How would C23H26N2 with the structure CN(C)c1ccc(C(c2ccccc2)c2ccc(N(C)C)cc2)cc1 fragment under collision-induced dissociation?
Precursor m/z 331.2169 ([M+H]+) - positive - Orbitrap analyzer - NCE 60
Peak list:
239.155; 100 "C16H19N2+"
194.097; 11 "C14H12N+"
315.187; 10 "C22H23N2+"
210.128; 7 "C15H16N+"
208.113; 7 "C15H14N+"
272.144; 5 "C20H18N+"
209.120; 4 "C15H15N+"
195.105; 4 "C14H13N+"
196.112; 3 "C14H14N+"
165.070; 3 "C13H9+"
223.124; 2
286.160; 2 "C21H20N+"
